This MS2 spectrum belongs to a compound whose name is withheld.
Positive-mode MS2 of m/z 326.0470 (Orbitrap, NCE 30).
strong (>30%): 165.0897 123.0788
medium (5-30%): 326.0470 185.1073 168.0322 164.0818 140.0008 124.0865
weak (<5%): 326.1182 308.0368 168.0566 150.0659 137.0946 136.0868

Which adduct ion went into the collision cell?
[M+H]+
Molecular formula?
C14H13Cl2N3O2
Predicted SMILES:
n1c(C)cc(C)nc1NC(=O)COc1ccc(Cl)cc1Cl
